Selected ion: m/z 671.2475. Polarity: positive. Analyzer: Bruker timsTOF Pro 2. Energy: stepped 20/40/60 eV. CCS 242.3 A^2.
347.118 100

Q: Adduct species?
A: [2M+Na]+
Q: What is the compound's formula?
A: C16H18F2N2O3
